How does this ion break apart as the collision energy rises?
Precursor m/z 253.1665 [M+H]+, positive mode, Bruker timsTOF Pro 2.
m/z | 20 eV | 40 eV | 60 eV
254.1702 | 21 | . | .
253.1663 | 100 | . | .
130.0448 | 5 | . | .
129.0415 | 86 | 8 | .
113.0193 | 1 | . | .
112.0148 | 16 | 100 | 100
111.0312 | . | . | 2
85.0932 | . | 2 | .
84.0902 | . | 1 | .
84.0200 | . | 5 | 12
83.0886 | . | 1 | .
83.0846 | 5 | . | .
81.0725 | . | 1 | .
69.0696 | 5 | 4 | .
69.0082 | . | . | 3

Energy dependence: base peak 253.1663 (C12H21N4O2+) at low CE -> 112.0148 (C3H2N3O2+) at high CE.
- Which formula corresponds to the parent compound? C12H20N4O2
- Connectivity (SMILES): O=C(NCC1CCCCCCC1)c1nc(=O)[nH][nH]1
- Structure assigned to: N-(cyclooctylmethyl)-5-oxo-2,5-dihydro-1H-1,2,4-triazole-3-carboxamide
